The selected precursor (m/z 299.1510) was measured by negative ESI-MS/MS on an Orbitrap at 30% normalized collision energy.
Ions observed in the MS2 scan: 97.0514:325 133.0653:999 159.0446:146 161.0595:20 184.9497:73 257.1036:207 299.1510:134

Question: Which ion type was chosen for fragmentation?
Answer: [M-H]-
Question: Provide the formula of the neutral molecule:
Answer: C16H20N4O2
Question: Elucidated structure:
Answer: CC(C)n1cnnc1CNC(=O)C1CCOc2ccccc21
Question: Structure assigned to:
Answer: N-{[4-(propan-2-yl)-4H-1,2,4-triazol-3-yl]methyl}-3,4-dihydro-2H-1-benzopyran-4-carboxamide
